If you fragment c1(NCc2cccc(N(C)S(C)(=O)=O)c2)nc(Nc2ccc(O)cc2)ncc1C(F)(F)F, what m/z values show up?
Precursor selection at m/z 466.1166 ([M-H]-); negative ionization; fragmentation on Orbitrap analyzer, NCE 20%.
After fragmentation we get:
78.9851 78
133.0396 41
342.1338 64
368.1304 114
387.1291 88
388.1368 586
446.1078 269
466.1143 999
